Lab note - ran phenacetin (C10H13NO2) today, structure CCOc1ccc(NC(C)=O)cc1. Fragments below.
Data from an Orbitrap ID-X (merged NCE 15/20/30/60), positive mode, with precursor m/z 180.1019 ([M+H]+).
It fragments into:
dominant, 30-100%: m/z 180.1017
intermediate, 5-30%: m/z 43.0177; 65.0382; 92.0491; 93.0331; 110.0598; 111.0437; 138.0912
